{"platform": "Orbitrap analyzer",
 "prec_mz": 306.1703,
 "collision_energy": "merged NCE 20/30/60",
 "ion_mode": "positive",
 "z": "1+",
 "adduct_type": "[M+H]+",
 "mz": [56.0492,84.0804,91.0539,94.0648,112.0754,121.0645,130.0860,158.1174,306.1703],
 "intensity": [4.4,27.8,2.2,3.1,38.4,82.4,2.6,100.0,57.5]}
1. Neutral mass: 305.1627
2. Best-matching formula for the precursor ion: C17H24NO4+
3. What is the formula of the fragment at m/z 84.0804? C5H10N+
4. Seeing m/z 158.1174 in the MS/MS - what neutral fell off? C9H8O2
5. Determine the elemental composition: C17H23NO4
6. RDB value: 7
7. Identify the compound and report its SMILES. C1CC(C(=O)OCC)CCN1C(=O)Cc1ccc(OC)cc1
